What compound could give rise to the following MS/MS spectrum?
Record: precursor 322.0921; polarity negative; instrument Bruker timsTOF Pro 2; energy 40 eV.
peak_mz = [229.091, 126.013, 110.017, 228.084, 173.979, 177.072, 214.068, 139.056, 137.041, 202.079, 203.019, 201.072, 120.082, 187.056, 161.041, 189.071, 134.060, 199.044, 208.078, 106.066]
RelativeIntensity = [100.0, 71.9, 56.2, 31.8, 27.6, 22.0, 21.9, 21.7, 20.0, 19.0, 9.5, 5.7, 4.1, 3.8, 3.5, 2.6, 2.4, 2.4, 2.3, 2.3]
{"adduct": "[M-H]-", "neutral_mass": "323.0991", "precursor_ion": "C16H17FNO3S-", "fragments": "173.979 C6H3FO3S-, 139.056 C8H8FO-, 110.017 C6H3FO-", "formula": "C16H18FNO3S", "rdbe": "8", "groups": "aniline nitrogen; sulfonamide; benzene ring; aryl fluoride", "smiles": "CCOc1cc(S(=O)(=O)Nc2ccc(C)cc2C)ccc1F"}
